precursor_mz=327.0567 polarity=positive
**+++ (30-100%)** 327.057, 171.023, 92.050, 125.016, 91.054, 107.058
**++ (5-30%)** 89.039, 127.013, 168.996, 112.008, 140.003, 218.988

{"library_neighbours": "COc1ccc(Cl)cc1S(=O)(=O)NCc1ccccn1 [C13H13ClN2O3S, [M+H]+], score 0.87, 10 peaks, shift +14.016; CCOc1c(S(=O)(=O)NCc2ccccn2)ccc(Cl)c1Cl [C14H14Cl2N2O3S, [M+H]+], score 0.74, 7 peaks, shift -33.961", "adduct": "[M+H]+", "candidate_formulas": "C14H15ClN2O3S (+0.7 ppm), C15H13F2O4P (-7.8 ppm), C7H15ClF3N4O3P (-8.6 ppm); 102 CHNOPSFCl formulas within 10 ppm", "formula": "C14H15ClN2O3S", "precursor_ion": "C14H16ClN2O3S+", "fragments": "218.988 C8H8ClO3S+, 168.996 C7H5O3S+, 140.003 C7H5ClO+, 125.016 C7H6Cl+, 92.050 C6H6N+, 91.054 C7H7+, 89.039 C7H5+", "diagnostic_ions": "125.016 = chlorobenzyl", "rdbe": "8", "groups": "methoxy, sulfonamide, benzene ring, pyridine, aryl chloride", "smiles": "COc1cc(C)c(Cl)cc1S(=O)(=O)NCc1ccccn1", "instrument": "Bruker timsTOF Pro 2", "collision_energy": "stepped 20/40/60 eV", "ccs": "174.1"}
